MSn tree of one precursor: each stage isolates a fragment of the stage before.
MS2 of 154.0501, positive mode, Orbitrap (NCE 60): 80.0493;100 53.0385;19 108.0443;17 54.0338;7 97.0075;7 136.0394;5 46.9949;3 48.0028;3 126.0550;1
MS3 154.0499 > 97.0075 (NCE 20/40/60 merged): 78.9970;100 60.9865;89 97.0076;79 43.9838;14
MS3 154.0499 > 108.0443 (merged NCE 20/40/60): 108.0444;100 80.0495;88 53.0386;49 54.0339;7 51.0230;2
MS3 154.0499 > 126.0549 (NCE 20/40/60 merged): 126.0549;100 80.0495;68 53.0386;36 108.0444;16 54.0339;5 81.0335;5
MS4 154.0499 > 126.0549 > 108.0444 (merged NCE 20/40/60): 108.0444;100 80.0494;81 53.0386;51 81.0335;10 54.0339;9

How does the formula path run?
C7H8NO3+ -(CH2O2)-> C6H6NO+
C7H8NO3+ -(CO)-> C6H8NO2+ -(H2O)-> C6H6NO+
Q: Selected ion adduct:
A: [M+H]+
Q: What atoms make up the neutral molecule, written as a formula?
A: C7H7NO3
Q: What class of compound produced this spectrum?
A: Benzenoids > Benzene and substituted derivatives > Benzoic acids and derivatives
Q: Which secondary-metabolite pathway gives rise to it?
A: Amino acids and Peptides > Small peptides > Aminoacids
Q: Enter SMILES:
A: Nc1c(O)cccc1C(=O)O
Q: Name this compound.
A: 2-Amino-3-hydroxybenzoic acid
Q: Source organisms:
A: Homo sapiens, Streptomyces chartreusis, Streptomyces antibioticus
